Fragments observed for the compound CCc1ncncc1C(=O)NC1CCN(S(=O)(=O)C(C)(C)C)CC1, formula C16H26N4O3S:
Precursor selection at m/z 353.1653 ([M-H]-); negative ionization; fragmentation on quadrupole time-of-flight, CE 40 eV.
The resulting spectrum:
m/z;Rel. Int.
79.0301;10
107.0619;100
121.0331;9
136.0439;12
150.0663;2
176.0831;11
189.0722;12
204.1149;18
231.1247;7
233.1413;17
353.1653;16
CCS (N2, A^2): 189.9
